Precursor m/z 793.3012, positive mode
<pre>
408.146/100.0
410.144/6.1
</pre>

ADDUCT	[2M+Na]+
FORMULA	C21H24ClN3O2
INSTRUMENT	Bruker timsTOF Pro 2
COLLISION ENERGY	40 eV
CCS	273.7
